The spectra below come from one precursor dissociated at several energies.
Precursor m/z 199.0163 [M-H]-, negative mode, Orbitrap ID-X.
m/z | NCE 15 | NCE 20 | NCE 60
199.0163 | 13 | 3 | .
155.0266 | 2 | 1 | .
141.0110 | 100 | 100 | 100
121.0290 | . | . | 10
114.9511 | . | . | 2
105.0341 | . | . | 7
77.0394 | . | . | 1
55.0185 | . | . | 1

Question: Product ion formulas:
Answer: 141.0110 C7H6ClO-, 121.0290 C7H5O2-
Question: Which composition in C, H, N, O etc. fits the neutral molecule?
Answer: C9H9ClO3
Question: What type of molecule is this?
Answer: Benzenoids > Benzene and substituted derivatives > Phenoxyacetic acid derivatives
Question: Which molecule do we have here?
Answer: MCPA
Question: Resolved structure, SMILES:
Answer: Cc1cc(Cl)ccc1OCC(=O)O
